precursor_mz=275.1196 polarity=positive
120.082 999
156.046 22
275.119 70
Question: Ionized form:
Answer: [M+H]+
Question: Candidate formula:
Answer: C15H15FN2O2
Question: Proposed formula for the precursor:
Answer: C15H16FN2O2+
Question: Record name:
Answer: 5-fluoro-2-hydroxy-N-[2-(pyridin-4-yl)propyl]benzamide
Question: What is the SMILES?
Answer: c1(C(=O)NCC(C)c2ccncc2)cc(F)ccc1O
Question: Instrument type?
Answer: Bruker timsTOF Pro 2
Question: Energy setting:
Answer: 20 eV
Question: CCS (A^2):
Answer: 163.4
